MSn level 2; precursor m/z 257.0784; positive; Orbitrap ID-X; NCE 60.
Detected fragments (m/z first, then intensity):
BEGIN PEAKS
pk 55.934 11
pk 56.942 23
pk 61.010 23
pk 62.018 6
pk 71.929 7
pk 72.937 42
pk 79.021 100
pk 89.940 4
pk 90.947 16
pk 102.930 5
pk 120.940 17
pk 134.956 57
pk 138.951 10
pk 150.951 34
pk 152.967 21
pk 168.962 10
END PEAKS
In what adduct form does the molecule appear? [M+Na]+
Which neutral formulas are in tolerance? C13H14O4 (-0.1 ppm), C11H16F2OS (+0.8 ppm), C8H15ClN4O2 (+3.5 ppm), C7H15N4O3P (+4.3 ppm); 5 CHNOPSFCl formulas within 5 ppm
Which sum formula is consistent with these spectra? C13H14O4
Looking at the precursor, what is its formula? C13H14NaO4+
